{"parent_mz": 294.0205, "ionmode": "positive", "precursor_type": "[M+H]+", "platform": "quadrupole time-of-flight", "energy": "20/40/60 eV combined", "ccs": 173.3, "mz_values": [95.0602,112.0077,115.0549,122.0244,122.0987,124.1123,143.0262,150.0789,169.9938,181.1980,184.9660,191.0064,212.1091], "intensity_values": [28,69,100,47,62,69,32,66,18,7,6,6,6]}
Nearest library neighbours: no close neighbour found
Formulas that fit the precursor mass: C10H12ClNO5S (+2.6 ppm), C7H11Cl2F2N3O3 (-4.5 ppm), C9H7N7OS2 (-7.3 ppm); 55 CHNOPSFCl formulas within 10 ppm
Assigned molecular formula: C10H12ClNO5S
Which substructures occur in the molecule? carboxylic acid; methoxy; sulfonamide; benzene ring; aryl chloride
Structure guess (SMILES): COc1cc(C)c(S(=O)(=O)NCC(=O)O)cc1Cl
Name: 2-(5-chloro-4-methoxy-2-methylbenzenesulfonamido)acetic acid
